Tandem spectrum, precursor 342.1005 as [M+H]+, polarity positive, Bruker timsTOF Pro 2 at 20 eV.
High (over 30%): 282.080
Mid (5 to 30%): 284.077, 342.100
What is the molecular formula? C15H19NO6S
Connectivity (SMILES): O=C(O)CC1CCCCN1S(=O)(=O)c1cccc2c1OCCO2
